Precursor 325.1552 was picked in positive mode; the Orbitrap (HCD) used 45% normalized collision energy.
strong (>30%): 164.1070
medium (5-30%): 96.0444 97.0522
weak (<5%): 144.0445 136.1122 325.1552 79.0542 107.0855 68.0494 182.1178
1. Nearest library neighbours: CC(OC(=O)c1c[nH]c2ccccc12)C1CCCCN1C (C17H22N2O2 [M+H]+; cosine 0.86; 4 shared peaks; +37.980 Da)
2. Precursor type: [M+H]+
3. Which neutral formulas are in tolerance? C19H20N2O3 (+1.6 ppm), C9H18F2N8O3 (+2.9 ppm), C7H20F4N8S (+3.5 ppm); 21 CHNOPSFCl formulas within 5 ppm
4. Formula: C19H20N2O3
5. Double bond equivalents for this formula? 11
6. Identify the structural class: Indolecarboxylic acids and derivatives
7. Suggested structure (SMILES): O=C(OC1CC2CC3CC(C1)N2CC3=O)c1c[nH]c2ccccc12
8. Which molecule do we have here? dolasetron
